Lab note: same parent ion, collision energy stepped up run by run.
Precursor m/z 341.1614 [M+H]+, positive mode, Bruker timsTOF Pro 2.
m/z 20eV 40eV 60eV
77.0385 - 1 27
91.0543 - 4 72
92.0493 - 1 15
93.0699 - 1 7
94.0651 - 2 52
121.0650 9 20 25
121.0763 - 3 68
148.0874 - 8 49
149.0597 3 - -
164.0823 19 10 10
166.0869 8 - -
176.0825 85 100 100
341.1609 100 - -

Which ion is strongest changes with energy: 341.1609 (C18H21N4O3+) at the low end, 176.0825 (C9H10N3O+) at the high end.
Key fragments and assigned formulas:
176.0825 C9H10N3O+; 164.0823 C8H10N3O+; 148.0874 C8H10N3+; 121.0650 C8H9O+; 91.0543 C7H7+; 77.0385 C6H5+
Elemental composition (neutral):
C18H20N4O3
Structure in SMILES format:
COc1ccccc1CC(=O)NCc1c(C)nc2cc(=O)[nH]n2c1C
Record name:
N-({5,7-dimethyl-2-oxo-1H,2H-pyrazolo[1,5-a]pyrimidin-6-yl}methyl)-2-(2-methoxyphenyl)acetamide
